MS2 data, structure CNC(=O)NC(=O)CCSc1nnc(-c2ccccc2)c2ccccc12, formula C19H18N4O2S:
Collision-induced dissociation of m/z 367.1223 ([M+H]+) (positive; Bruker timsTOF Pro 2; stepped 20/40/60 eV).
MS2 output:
weak at m/z 146.007.
medium at m/z 336.081 293.075 207.093 205.077 129.054.
strong at m/z 239.065.
Ion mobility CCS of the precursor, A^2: 186.9
